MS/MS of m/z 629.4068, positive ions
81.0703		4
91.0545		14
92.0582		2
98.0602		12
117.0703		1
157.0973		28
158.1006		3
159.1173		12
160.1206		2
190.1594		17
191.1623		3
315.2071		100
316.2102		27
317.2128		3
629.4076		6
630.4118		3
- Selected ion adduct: [2M+H]+
- Determine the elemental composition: C19H26N2O2
- Determine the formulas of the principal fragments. 315.2071 C19H27N2O2+, 190.1594 C13H20N+, 157.0973 C7H13N2O2+
- Please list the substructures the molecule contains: amide; lactam; benzene ring
- Annotated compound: N-methyl-6-oxo-N-(2-phenylcyclohexyl)piperidine-2-carboxamide
- Inferred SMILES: CN(C(=O)C1CCCC(=O)N1)C1CCCCC1c1ccccc1
- Instrument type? Bruker timsTOF Pro 2
- CE: 20/40/60 eV combined
- Collision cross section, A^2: 248.1
